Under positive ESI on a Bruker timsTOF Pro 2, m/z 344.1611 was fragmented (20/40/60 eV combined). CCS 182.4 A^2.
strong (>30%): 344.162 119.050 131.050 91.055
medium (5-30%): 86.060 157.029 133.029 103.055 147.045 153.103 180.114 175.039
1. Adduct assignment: [M+H]+
2. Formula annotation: C18H21N3O4
3. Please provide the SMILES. CC(C)c1noc(CCCNC(=O)C2Cc3ccccc3C(=O)O2)n1
